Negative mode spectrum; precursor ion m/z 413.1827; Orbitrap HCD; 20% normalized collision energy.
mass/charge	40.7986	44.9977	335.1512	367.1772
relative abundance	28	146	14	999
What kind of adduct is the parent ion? [M+HCOO]-. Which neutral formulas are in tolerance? C10H22F2N10O3 (+0.2 ppm), C20H24N4O3 (-0.9 ppm), C15H25ClN8O (+1.4 ppm), C14H25N8O2P (+1.9 ppm), C15H33ClN4S2 (+2.7 ppm); 29 CHNOPSFCl formulas within 5 ppm. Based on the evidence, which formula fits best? C20H24N4O3. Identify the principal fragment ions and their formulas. 367.1772 C20H23N4O3-. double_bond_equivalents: 11. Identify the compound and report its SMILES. CCc1cccc2c(CC(=O)N3CC(OC)CC3c3nnc(C)o3)c[nH]c12.
